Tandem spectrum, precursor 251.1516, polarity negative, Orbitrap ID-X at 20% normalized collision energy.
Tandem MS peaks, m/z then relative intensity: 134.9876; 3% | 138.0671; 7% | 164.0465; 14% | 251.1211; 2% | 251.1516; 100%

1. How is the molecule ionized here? [M-H]-
2. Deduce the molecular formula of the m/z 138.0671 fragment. C6H8N3O-
3. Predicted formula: C12H20N4O2
4. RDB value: 5
5. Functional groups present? amide
6. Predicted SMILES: CC(C)CCNC(=O)C1CCn2c(n[nH]c2=O)C1
